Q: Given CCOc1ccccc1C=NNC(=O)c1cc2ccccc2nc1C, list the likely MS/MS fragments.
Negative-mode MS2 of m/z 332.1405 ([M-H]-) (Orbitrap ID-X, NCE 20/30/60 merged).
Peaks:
MAJOR (over 30%): 117.045 [C7H5N2-]	118.029 [C7H4NO-]	286.098 [C18H12N3O-]	332.140 [C20H18N3O2-]
MODERATE (5 to 30%): 41.998 [CNO-]	142.065 [C10H8N-]	143.024 [C8H3N2O-]	167.061 [C11H7N2-]	230.096	259.087 [C17H11N2O-]
MINOR (up to 5%): 43.018 [C2H3O-]	168.045 [C11H6NO-]	185.071 [C11H9N2O-]	258.101 [C17H12N3-]	271.074
